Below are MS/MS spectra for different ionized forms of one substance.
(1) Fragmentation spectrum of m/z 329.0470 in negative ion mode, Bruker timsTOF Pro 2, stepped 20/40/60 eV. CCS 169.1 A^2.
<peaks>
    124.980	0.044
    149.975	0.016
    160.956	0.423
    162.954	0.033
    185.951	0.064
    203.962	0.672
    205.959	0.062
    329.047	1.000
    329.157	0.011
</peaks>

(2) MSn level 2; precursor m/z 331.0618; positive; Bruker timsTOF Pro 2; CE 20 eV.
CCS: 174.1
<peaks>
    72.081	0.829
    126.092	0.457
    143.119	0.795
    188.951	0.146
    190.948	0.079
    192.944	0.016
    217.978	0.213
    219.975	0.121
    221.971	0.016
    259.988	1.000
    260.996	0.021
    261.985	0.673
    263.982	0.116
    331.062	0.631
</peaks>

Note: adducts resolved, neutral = 330.0543 from 329.0470 as [M-H]-; 330.0545 from 331.0618 as [M+H]+.
FORMULA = C14H16Cl2N2O3
FRAGMENTS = from the [M+H]+ precursor, 259.988 C10H8Cl2NO3+, 217.978 C8H6Cl2NO2+, 143.119 C7H15N2O+, 126.092 C7H12NO+, 72.081 C4H10N+
SMILES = O=C(CCNC(=O)c1ccc(Cl)c(Cl)c1O)N1CCCC1
